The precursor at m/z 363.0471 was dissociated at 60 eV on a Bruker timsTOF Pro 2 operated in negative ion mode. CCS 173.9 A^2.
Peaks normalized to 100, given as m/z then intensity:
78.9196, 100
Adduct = [M-H]-
Formula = C15H17BrN4O2
Precursor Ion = C15H16BrN4O2-
Smiles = c1cc(C(=O)NCC2CCOC2c2ccnn2C)c(Br)cn1
